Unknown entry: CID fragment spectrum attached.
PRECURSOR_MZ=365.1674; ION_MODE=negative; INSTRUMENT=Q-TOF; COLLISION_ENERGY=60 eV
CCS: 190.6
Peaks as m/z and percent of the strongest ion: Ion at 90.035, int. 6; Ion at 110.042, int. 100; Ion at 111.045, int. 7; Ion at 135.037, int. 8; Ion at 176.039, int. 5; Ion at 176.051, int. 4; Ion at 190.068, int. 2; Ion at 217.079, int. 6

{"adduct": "[M-H]-", "formula": "C22H23FN2O2", "smiles": "CC1CC1C(=O)Nc1ccc(F)cc1C(=O)NC1CCc2ccccc2C1"}
